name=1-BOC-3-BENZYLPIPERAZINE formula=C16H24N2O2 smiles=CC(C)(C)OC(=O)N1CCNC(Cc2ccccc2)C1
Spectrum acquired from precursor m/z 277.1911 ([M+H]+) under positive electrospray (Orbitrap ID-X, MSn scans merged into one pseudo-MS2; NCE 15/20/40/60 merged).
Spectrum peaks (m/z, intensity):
[
- 177.139 ... 100
- 221.129 ... 78
- 91.054 ... 33
- 117.070 ... 23
- 44.049 ... 19
- 57.070 ... 18
- 134.096 ... 13
- 73.076 ... 7
]
